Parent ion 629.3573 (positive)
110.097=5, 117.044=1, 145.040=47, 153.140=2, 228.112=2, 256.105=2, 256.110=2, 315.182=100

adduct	[2M+H]+
formula	C17H22N4O2
precursor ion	C34H45N8O4+
fragments	315.182 C17H23N4O2+; 145.040 C8H5N2O+; 110.097 C7H12N+
smiles	C(=O)(c1cccc2[nH]ncc12)N1CCC(C(=O)NCCC)CC1
instrument	Bruker timsTOF Pro 2
collision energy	stepped 20/40/60 eV
ccs	259.8
